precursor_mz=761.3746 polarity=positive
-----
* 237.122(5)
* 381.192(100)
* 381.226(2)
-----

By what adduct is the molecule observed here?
[2M+H]+
Monoisotopic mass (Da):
380.1848
Molecular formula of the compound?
C21H24N4O3
Annotation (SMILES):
O=C(CCc1ccon1)NC1CC(Cn2ccnc2-c2ccccc2)CC1O
MS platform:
Bruker timsTOF Pro 2
Energy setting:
40 eV
CCS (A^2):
272.8
